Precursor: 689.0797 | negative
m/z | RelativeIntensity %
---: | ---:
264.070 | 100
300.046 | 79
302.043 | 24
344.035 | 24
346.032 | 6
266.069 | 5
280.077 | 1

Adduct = [2M-H]-
Formula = C14H16ClNO5S
Precursor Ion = C28H31Cl2N2O10S2-
Fragments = 300.046 C13H15ClNO3S-; 264.070 C13H14NO3S-
Groups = carboxylic acid, sulfonamide, benzene ring, aryl chloride
Smiles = O=C(O)c1ccc(S(=O)(=O)NC2CCOC2C2CC2)cc1Cl
Instrument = Bruker timsTOF Pro 2
Collision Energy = 40 eV
Ccs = 255.7
